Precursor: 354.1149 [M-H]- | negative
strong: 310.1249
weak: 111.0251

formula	C20H18FNO4
fragments	310.1249 C19H17FNO2-
smiles	O=C(O)c1cc2cc(CN3CCC(Oc4cccc(F)c4)C3)ccc2o1
instrument	Bruker timsTOF Pro 2
collision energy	20 eV
ccs	200.3
